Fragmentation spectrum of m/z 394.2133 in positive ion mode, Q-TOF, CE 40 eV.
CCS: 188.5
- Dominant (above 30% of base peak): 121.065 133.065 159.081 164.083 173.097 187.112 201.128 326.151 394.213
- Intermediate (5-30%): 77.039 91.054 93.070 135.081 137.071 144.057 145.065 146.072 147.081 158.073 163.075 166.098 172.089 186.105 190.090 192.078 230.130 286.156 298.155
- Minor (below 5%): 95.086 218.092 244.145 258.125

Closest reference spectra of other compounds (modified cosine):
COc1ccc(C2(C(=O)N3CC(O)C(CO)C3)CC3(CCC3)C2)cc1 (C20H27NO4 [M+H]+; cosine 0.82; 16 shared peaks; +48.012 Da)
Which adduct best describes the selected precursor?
[M+H]+
If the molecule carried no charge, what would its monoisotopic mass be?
393.2052
Based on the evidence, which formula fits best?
C23H27N3O3
Fragmentation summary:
326.151 C18H20N3O3+; 201.128 C14H17O+; 187.112 C13H15O+; 173.097 C12H13O+; 164.083 C8H10N3O+; 159.081 C11H11O+; 133.065 C9H9O+; 121.065 C8H9O+
Structure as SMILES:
C12(CCC1)CC(C(=O)N1CCc3nn(C)c(=O)cc3C1)(c1ccc(OC)cc1)C2
